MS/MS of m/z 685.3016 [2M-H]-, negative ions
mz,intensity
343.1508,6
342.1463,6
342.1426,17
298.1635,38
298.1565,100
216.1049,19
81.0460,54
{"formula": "C18H21N3O4", "fragments": "342.1463 C18H20N3O4-; 298.1565 C17H20N3O2-; 216.1049 C13H14NO2-; 81.0460 C4H5N2-", "smiles": "c1(C2(CNC(=O)c3c(C(=O)O)cnn3C)CCCCO2)ccccc1", "name": "1-methyl-5-{[(2-phenyloxan-2-yl)methyl]carbamoyl}-1H-pyrazole-4-carboxylic acid", "instrument": "Bruker timsTOF Pro 2", "collision_energy": "60 eV", "ccs": "254.6"}
